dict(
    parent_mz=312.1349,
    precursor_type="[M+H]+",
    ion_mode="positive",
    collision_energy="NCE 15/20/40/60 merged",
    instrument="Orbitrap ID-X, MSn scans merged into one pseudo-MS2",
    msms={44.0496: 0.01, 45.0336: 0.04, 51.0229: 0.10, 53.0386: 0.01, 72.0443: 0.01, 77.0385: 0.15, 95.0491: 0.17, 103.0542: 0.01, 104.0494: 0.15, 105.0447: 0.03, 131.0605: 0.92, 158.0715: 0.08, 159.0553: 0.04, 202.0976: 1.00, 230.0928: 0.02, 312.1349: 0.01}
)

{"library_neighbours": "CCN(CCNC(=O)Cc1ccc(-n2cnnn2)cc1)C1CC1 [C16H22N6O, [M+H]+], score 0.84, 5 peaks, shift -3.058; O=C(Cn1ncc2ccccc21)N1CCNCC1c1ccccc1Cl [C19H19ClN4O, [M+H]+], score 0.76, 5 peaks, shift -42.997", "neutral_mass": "311.1270", "formula": "C17H17N3O3", "precursor_ion": "C17H18N3O3+", "diagnostic_ions": "77.0385 = phenyl", "smiles": "O=C(Cc1[nH]nc2ccccc12)N1CCOCC1c1ccco1"}
